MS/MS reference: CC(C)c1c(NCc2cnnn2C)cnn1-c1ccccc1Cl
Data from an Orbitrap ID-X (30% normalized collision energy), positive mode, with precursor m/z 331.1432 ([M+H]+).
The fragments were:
**30-100%** 84.055 [C3H6N3+] 248.095 [C13H15ClN3+]
**5-30%** 68.049 94.065 [C6H8N+] 138.010 180.057 206.048 [C10H9ClN3+] 213.126 [C13H15N3+] 235.087 [C12H14ClN3+] 331.143 [C16H20ClN6+]
**0-5%** 83.060 97.063 [C4H7N3+] 198.102 [C12H12N3+] 219.069 [C12H12ClN2+] 220.064 [C11H11ClN3+] 233.072 [C12H12ClN3+]
